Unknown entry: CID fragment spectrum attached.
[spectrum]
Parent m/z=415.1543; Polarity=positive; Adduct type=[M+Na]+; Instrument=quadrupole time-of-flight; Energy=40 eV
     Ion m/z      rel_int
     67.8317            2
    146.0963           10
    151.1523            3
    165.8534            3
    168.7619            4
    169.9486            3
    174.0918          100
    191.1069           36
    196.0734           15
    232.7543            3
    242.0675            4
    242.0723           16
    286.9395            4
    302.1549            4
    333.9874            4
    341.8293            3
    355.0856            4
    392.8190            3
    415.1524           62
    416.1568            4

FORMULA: C22H21FN4O2
GROUPS: amide; lactam; benzene ring; pyrazole; aryl fluoride
SMILES: Cc1cc(C(=O)NC(C)c2ccc3c(c2)CCC(=O)N3)nn1-c1ccc(F)cc1
